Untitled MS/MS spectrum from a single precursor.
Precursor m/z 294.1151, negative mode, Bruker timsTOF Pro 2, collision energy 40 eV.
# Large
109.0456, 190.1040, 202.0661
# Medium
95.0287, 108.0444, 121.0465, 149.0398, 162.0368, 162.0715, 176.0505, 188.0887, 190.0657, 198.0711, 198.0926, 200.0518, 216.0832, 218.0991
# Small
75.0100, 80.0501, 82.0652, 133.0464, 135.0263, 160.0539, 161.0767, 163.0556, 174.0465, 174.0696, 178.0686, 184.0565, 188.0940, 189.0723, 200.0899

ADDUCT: [M-H]-
FRAGMENTS: 200.0518 C12H7FNO-; 190.1040 C12H13FN-; 109.0456 C7H6F-
FORMULA: C15H18FNO4
RDBE: 7
GROUPS: carboxylic acid; amide; methoxy; benzene ring; pyrrolidine; aryl fluoride
SMILES: c1c(F)ccc(C)c1C(=O)N1CCCC1(COC)C(=O)O
